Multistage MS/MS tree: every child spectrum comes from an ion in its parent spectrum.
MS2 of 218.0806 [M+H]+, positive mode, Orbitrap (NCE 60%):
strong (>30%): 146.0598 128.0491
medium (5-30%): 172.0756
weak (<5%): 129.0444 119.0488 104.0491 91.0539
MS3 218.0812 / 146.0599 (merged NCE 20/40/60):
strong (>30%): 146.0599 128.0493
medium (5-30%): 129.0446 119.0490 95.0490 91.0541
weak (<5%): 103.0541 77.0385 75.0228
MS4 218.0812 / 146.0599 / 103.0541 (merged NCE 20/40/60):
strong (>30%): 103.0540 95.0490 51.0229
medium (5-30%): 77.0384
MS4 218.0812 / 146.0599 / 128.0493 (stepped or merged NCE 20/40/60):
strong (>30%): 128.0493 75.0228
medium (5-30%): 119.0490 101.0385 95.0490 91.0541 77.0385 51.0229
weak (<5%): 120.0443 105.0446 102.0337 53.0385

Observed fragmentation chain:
C12H12NO3+, minus C3H4O2 gives C9H8NO+, minus CHNO gives C8H7+
C12H12NO3+, minus C3H4O2 gives C9H8NO+, minus H2O gives C9H6N+
- Give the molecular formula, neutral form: C12H11NO3
- Proposed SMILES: O=c1c2ccccc2ccn1C(C)C(=O)O
